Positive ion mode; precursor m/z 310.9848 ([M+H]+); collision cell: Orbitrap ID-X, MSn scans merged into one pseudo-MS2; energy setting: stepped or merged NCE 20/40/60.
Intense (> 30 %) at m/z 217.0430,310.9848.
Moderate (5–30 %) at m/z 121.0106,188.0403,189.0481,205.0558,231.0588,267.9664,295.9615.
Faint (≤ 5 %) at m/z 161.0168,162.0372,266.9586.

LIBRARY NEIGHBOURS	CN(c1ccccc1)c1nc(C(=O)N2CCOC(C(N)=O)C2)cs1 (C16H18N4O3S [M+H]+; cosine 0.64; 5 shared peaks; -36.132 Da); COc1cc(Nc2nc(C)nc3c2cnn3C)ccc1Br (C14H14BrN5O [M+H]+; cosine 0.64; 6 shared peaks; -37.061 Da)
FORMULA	C12H11BrN2OS
FRAGMENTS	295.9615 C11H9BrN2OS+; 217.0430 C11H9N2OS+; 189.0481 C10H9N2S+
NEUTRAL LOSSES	CH3 (a methyl radical) to 295.9615
GROUPS	methoxy; thioether; benzene ring; aryl bromide
NAME	3-(3-bromo-4-methoxyphenyl)-5,6-dihydroimidazo[2,1-b][1,3]thiazole
SMILES	COc1ccc(C2=CSC3=NCCN23)cc1Br
